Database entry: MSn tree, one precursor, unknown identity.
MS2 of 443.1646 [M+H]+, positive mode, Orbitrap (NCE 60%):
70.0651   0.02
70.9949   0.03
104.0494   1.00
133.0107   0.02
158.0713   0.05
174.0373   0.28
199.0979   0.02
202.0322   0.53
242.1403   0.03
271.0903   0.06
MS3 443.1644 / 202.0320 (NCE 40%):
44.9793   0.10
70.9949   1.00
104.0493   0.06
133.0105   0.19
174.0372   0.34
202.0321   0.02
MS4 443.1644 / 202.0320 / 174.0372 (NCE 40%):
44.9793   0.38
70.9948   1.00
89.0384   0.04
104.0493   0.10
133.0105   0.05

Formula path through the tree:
C24H23N6OS+, minus C13H15N5 gives C11H8NOS+, minus CO gives C10H8NS+
Formula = C24H22N6OS
Smiles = Cc1nc(-c2ccccc2)sc1C(=O)N1CCN(c2ccc(-c3ccncc3)nn2)CC1
